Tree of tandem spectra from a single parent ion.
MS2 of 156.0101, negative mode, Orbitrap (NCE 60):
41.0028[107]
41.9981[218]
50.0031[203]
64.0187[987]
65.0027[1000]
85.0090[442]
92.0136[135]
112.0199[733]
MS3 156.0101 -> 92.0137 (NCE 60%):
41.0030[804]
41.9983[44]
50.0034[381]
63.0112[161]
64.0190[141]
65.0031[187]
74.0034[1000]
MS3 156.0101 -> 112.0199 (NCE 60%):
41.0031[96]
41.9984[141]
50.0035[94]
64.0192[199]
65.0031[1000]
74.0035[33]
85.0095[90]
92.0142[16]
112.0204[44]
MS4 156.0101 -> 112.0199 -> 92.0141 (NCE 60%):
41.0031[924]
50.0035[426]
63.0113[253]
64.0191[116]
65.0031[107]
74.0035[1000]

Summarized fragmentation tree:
C6H3FNO3- -(CHFO2)-> C5H2NO-
C6H3FNO3- -(CO2)-> C5H3FNO- -(FH)-> C5H2NO-
1. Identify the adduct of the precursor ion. [M-H]-
2. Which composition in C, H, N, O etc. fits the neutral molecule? C6H4FNO3
3. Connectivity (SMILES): O=C(O)c1cc(F)c[nH]c1=O
4. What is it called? 5-FLUORO-2-HYDROXYNICOTINIC ACID
